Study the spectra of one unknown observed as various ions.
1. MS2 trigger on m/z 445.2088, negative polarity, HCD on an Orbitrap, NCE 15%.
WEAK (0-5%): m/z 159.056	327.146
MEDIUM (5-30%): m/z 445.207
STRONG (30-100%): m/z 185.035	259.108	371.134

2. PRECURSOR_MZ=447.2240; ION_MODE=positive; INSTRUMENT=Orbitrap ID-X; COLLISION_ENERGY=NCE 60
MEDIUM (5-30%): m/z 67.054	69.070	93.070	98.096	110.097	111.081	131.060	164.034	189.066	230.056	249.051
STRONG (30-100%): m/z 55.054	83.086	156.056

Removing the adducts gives 446.2161 from 445.2088 as [M-H]-, 446.2167 from 447.2240 as [M+H]+.
- Which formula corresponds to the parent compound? C22H30N4O6
- Which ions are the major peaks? from the [M+H]+ precursor, 156.056 C9H6N3+, 93.070 C7H9+, 83.086 C6H11+, 69.070 C5H9+, 55.054 C4H7+
- Structure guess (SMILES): CC(C)(C)OC(=O)Nc1ccc(-c2cc(C(=O)NCCCCCCC(=O)NO)no2)cc1
